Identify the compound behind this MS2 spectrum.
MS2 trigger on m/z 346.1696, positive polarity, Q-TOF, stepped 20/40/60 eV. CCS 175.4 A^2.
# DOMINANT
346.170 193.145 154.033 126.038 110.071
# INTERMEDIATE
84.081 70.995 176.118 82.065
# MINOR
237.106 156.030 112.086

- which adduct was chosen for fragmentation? [M+H]+
- List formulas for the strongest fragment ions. 237.106 C12H17N2OS+, 193.145 C10H17N4+, 176.118 C10H14N3+, 154.033 C7H8NOS+, 126.038 C6H8NS+, 110.071 C5H8N3+, 84.081 C5H10N+, 82.065 C5H8N+
- For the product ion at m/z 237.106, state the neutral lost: C5H7N3
- What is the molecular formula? C17H23N5OS
- Structure, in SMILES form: CCc1nc(CC(=O)N2CCC(Nc3ccc(C)nn3)CC2)cs1
